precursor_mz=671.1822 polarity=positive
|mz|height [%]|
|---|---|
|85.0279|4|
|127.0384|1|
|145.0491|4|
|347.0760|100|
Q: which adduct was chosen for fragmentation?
[M+H]+
Give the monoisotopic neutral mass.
670.1745
Formula:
C29H34O18
Which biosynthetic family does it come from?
Shikimates and Phenylpropanoids / Flavonoids
Assigned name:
Limocitrin 3-O-sophoroside
Please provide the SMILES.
COc1cc(-c2oc3c(OC)c(O)cc(O)c3c(=O)c2OC2OC(CO)C(O)C(O)C2OC2OC(CO)C(O)C(O)C2O)ccc1O
Documented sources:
Paeonia tenuifolia
MS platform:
Orbitrap ID-X
Energy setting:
NCE 20%
